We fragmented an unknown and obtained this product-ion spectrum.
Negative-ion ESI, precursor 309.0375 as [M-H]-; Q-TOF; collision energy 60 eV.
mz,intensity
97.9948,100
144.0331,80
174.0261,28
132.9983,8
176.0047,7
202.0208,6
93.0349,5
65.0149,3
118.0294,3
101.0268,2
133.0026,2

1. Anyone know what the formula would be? C13H14N2O3S2
2. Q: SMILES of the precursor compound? CC(C)S(=O)(=O)c1ccc(C(=O)Nc2nccs2)cc1
